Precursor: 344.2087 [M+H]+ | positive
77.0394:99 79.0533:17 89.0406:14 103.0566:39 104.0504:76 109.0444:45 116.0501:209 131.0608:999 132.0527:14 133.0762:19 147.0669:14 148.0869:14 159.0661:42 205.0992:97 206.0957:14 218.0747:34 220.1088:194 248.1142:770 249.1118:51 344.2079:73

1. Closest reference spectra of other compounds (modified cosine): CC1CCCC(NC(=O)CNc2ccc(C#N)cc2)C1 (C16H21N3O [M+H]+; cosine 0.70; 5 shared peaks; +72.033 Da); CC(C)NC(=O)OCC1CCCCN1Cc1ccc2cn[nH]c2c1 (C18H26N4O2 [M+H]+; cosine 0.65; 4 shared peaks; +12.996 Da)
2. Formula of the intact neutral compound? C18H25N5O2
3. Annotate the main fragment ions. 248.1142 C11H14N5O2+; 116.0501 C8H6N+; 77.0394 C6H5+
4. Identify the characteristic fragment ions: 77.0394 = phenyl
5. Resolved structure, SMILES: CC(OC1CCCCCC1)C(=O)NCc1ccc(-c2nnn[nH]2)cc1
6. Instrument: Bruker timsTOF Pro 2
7. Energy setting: 20/40/60 eV combined
8. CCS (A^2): 190.2
